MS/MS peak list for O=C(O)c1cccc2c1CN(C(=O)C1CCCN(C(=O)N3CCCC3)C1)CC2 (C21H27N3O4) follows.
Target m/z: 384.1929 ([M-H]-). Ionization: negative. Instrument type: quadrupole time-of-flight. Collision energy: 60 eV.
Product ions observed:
abundant, >30%: 103.0555 [C8H7-],130.0661 [C9H8N-],155.0872,183.0692 [C12H9NO-],198.0925 [C13H12NO-]
less abundant, 5-30%: 110.0611 [C6H8NO-],185.0845 [C12H11NO-],212.1077 [C14H14NO-]
Ion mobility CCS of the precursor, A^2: 191.8
